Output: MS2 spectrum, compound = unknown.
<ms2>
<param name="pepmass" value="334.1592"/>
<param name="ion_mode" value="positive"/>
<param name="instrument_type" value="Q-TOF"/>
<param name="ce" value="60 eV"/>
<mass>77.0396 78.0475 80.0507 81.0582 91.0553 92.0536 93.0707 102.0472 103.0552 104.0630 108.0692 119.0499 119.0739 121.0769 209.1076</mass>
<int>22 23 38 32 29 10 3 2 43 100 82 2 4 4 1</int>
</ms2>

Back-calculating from [M+H]+, 334.1592 - 1.0073 yields a neutral mass of 333.1519 Da.
formula_candidates=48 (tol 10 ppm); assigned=C17H23N3O2S; error=+2.5 ppm; rdbe=8
Breaking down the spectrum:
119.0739 C8H9N+, loss of C9H15N2O2S
108.0692 C6H8N2+, loss of C11H16NO2S
104.0630 C8H8+, loss of C9H16N3O2S
103.0552 C8H7+, loss of C9H17N3O2S
92.0536 C3H10NS+, loss of C14H14N2O2
91.0553 C7H7+, loss of C10H17N3O2S; benzyl/tropylium
80.0507 C5H6N+, loss of C12H18N2O2S
78.0475 C6H6+, loss of C11H18N3O2S
77.0396 C6H5+, loss of C11H19N3O2S; phenyl
Which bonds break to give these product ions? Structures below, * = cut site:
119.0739 *Cc1ccc(CN*)cc1
108.0692 *Nc1cc(C)ccn1
104.0630 *Cc1ccc(C*)cc1
103.0552 *Cc1ccc(C*)cc1
Correct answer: Cc1ccnc(NCc2ccc(CS(=O)(=O)NC(C)C)cc2)c1 with formula C17H23N3O2S
